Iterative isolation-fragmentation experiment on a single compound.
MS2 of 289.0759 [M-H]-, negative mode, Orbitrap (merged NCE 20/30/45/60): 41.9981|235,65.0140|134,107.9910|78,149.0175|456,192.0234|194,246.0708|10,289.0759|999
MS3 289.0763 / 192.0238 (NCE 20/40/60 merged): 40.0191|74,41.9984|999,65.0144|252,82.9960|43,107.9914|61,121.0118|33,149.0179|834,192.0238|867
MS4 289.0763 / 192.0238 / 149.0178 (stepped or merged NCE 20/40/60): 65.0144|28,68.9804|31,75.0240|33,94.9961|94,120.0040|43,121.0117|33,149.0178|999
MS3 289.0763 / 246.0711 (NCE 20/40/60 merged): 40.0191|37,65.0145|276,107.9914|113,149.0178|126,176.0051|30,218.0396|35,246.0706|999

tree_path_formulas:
C13H13N4O2S-, minus C5H7NO gives C8H6N3OS-, minus CHNO gives C7H5N2S-
C13H13N4O2S-, minus CHNO gives C12H12N3OS-
1. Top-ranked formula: C13H14N4O2S
2. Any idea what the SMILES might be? NC(=O)C1CCN(C(=O)c2cc(-c3cccs3)[nH]n2)C1
